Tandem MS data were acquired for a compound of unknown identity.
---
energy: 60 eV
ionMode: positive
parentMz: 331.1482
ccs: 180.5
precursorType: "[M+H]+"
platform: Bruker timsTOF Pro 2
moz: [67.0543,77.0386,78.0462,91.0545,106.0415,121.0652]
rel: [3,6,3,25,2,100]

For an [M+H]+ ion, the uncharged species has mass 331.1482 - 1.0073 = 330.1409 Da.
Accurate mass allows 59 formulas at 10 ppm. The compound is C18H22N2O2S (+2.2 ppm, 9 rings plus double bonds).
Fragment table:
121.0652 C8H9O+, loss of C10H14N2OS
91.0545 C7H7+, loss of C11H16N2O2S
77.0386 C6H5+, loss of C12H18N2O2S; phenyl
67.0543 C5H7+, loss of C13H16N2O2S
Matched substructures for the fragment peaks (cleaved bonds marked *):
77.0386 *c1cccc(*)c1
67.0543 *C1(*)CCCC1
Formula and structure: C18H22N2O2S; C1CCC(C(=O)NCc2csc(C)n2)(c2cccc(OC)c2)C1
